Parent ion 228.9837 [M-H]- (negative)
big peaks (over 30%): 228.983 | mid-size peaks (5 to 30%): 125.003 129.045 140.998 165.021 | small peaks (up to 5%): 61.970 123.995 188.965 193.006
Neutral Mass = 229.9917
Formula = C8H7ClN2O2S
Neutral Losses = O2S (sulfur dioxide) to 165.021
Rdbe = 6
Class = Thiadiazines / Benzothiadiazines
Groups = aniline nitrogen, sulfonamide, benzene ring, aryl chloride
Name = diazoxide
Smiles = S1(=O)(=O)N=C(C)Nc2ccc(Cl)cc21
Instrument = Orbitrap ID-X
Collision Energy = NCE 20/60 merged
